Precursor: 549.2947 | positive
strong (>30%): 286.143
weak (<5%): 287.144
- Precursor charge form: [2M+Na]+
- Proposed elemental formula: C15H21NO3
- MS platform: Bruker timsTOF Pro 2
- Collision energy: 20/40/60 eV combined
- Collision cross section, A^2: 283.3
